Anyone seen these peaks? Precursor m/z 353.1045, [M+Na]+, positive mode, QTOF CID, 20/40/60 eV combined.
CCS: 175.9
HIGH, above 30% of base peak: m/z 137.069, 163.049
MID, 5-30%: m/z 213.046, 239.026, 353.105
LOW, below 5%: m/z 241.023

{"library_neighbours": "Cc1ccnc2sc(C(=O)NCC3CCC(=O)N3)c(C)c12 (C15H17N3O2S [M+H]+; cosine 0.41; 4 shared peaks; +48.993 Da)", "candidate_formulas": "C8H20ClFN8OS (-0.2 ppm), C16H18N4O2S (+0.7 ppm), C12H21ClF2N2O4 (-1.6 ppm), C13H25ClFO4P (-3.1 ppm), C10H18ClF3N6O (-9.1 ppm); 64 CHNOPSFCl formulas within 10 ppm", "formula": "C16H18N4O2S", "smiles": "O=C(CNC(=O)Nc1nc(Cc2ccccc2)cs1)NC1CC1"}
